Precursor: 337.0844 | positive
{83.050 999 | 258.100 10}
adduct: [M+H]+
formula: C13H15F3N2O3S
fragments: 83.050 C5H7O+
smiles: FC(F)(F)c1ccc(NS(C)(=O)=O)c(NC(=O)C2CC2C)c1
instrument: Bruker timsTOF Pro 2
collision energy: 20 eV
ccs: 171.5
